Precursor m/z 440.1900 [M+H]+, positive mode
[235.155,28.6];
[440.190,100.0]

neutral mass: 439.1831
formula: C20H24F3N5O3
fragments: 235.155 C12H19N4O+
smiles: Cn1nc(C2CCN(CC(=O)Nc3ccc(OC(F)(F)F)cc3)CC2)n(C2CC2)c1=O
instrument: Orbitrap ID-X
collision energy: NCE 20
